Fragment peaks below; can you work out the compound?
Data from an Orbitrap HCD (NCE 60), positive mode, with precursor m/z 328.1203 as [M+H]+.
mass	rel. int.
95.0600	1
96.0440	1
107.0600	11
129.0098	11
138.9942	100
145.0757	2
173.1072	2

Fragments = 138.9942 C7H4ClO+; 107.0600 C6H7N2+
Formula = C18H18ClN3O
Rdbe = 11
Smiles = O=C(c1cccc(Cl)c1)N1CCC2CN(c3ccccn3)CC21
